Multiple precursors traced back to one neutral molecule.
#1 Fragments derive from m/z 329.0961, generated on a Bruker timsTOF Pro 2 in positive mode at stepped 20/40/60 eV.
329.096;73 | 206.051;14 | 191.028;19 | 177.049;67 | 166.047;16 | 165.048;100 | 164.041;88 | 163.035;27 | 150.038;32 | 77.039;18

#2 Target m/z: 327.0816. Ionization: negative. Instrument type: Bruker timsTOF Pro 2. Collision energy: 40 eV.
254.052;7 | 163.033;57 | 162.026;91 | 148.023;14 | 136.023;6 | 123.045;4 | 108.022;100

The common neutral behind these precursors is 328.0888 from 329.0961 as [M+H]+; 328.0889 from 327.0816 as [M-H]-.
Which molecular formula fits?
C17H16N2O3S
Exercise: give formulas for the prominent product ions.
from the [M+H]+ precursor, 177.049 C9H9N2S+; 165.048 C8H9N2S+; 164.041 C8H8N2S+; 163.035 C8H7N2S+; 150.038 C8H8NS+
What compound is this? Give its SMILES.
COc1ccc(OCC(=O)Nc2nc3ccc(C)cc3s2)cc1
